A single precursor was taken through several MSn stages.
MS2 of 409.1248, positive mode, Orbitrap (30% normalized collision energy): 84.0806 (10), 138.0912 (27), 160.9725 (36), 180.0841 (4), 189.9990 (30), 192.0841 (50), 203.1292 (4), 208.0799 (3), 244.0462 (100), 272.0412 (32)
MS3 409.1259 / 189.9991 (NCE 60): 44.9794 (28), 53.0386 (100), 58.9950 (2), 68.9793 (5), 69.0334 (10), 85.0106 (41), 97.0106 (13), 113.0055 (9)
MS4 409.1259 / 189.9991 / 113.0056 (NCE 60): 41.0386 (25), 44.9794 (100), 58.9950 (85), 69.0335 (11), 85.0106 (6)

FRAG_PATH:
C19H25N2O4S2+, minus C13H17NO2 gives C6H8NO2S2+
Adduct:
[M+H]+
Anyone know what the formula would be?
C19H24N2O4S2
Annotation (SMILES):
COc1ccc(NC(=O)C2CCCN(S(=O)(=O)c3ccc(C)s3)C2)cc1C
